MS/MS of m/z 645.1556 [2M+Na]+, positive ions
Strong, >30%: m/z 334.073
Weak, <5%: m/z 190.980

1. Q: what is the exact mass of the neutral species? 311.0827
2. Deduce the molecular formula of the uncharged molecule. C14H17NO5S
3. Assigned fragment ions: 334.073 C14H17NNaO5S+
4. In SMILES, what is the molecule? CCS(=O)(=O)c1ccccc1C(=O)N1CCC(C(=O)O)C1
5. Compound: 1-[2-(ethanesulfonyl)benzoyl]pyrrolidine-3-carboxylic acid
6. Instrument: Bruker timsTOF Pro 2
7. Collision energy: 60 eV
8. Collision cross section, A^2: 278.8
